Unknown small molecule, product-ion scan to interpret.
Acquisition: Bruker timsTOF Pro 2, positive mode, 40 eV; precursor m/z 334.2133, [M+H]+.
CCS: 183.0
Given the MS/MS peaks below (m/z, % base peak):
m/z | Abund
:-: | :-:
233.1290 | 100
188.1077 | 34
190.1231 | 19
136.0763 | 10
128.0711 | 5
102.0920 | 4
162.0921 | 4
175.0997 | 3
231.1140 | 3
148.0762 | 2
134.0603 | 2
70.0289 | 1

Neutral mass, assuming [M+H]+: 334.2133 - 1.0073 = 333.2060 Da.
Got 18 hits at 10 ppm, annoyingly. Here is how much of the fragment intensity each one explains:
C18H27N3O3 +2.3 ppm, 100%
C13H28ClN7O +4.9 ppm, 58%
C12H28N7O2P +5.4 ppm, 68%
C11H24FN9O2 +7.0 ppm, 96%
C23H27NO -9.7 ppm, 42%
Top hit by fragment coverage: C18H27N3O3 [+2.3 ppm, RDBE 7]
Fragment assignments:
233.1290 C13H17N2O2+, loss of C5H11NO
190.1231 C12H16NO+, loss of C6H12N2O2
188.1077 C12H14NO+, loss of C6H14N2O2
136.0763 C8H10NO+, loss of C10H18N2O2
128.0711 C6H10NO2+, loss of C12H18N2O
Fragments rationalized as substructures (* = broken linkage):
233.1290 *C(=O)NCC1CCN(c2cccc(OC)c2)C1
190.1231 *CC1CCN(c2cccc(OC)c2)C1
188.1077 *CC1CCN(c2cccc(OC)c2)C1
128.0711 *C(=O)N1CCOC(C)C1
It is N-{[1-(3-methoxyphenyl)pyrrolidin-3-yl]methyl}-2-methylmorpholine-4-carboxamide, C18H27N3O3; SMILES string COc1cccc(N2CCC(CNC(=O)N3CCOC(C)C3)C2)c1.
